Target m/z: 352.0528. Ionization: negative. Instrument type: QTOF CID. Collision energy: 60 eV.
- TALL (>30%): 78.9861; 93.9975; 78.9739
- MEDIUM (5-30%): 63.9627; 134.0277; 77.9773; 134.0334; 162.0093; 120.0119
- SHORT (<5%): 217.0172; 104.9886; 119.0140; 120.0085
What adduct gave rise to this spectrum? [M-H]-. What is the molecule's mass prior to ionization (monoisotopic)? 353.0601. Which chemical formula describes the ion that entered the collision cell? C15H15ClN3O3S-. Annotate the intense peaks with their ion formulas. 93.9975 CH4NO2S-, 78.9861 CH3O2S-, 78.9739 HNO2S-. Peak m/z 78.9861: CH3O2S-. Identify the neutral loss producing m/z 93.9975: C14H11ClN2O. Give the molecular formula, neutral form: C15H16ClN3O3S. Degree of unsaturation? 9. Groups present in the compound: amide; sulfonamide; benzene ring; pyridine; pyrrolidine; aryl chloride. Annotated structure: CS(=O)(=O)NC1CCN(C(=O)c2ccc(Cl)c3cccnc23)C1.
